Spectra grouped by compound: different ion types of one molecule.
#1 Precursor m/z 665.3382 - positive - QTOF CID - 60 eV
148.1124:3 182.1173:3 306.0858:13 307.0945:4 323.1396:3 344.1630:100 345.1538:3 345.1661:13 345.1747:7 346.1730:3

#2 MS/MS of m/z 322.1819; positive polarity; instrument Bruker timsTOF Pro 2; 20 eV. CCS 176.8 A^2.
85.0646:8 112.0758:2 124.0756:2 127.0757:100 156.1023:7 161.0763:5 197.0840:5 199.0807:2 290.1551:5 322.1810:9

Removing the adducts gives 321.1745 from 665.3382 as [2M+Na]+; 321.1746 from 322.1819 as [M+H]+.
formula: C18H24FNO3
fragments: from the [M+H]+ precursor, 290.1551 C17H21FNO2+; 197.0840 C13H11NO+; 156.1023 C8H14NO2+; 127.0757 C7H11O2+; 85.0646 C5H9O+
smiles: COCCC1(C(=O)NCC2CCOC2c2ccc(F)cc2)CC1
